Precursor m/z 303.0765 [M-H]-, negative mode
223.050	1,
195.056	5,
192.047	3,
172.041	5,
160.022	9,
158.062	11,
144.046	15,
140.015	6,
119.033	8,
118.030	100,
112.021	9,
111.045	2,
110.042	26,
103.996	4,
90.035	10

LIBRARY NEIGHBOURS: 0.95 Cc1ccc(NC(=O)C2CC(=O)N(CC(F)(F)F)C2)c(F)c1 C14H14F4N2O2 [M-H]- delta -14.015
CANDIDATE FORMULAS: C13H12F4N2O2 (+0.9 ppm), C12H23Cl2FOS (+2.3 ppm), C12H17ClN2O5 (+3.9 ppm), C10H14ClFN6O2 (-4.3 ppm), C15H13FN2O4 (-7.1 ppm); 61 CHNOPSFCl formulas within 10 ppm
FORMULA: C13H12F4N2O2
GROUPS: amide; lactam; benzene ring; trifluoromethyl; aryl fluoride
NAME: N-(2-fluorophenyl)-5-oxo-1-(2,2,2-trifluoroethyl)pyrrolidine-3-carboxamide
SMILES: O=C(Nc1ccccc1F)C1CC(=O)N(CC(F)(F)F)C1
INSTRUMENT: Bruker timsTOF Pro 2
COLLISION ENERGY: 40 eV
CCS: 163.9
